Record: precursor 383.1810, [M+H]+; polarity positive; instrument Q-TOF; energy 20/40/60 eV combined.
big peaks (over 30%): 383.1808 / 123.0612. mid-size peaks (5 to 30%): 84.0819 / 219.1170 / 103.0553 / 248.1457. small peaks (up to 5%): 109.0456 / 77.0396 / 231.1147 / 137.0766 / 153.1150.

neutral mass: 382.1726
precursor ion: C19H28FN2O3S+
fragments: 123.0612 C8H8F+, 109.0456 C7H6F+, 84.0819 C5H10N+
diagnostic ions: 109.0456 = fluorobenzyl; 84.0819 = tetrahydropyridinium (piperidine type)
formula: C19H27FN2O3S
rdbe: 7
groups: amide, sulfone, tertiary amine, benzene ring, piperidine, aryl fluoride
smiles: CC(CC(=O)N1CCC(N2CCS(=O)(=O)CC2)CC1)c1ccccc1F
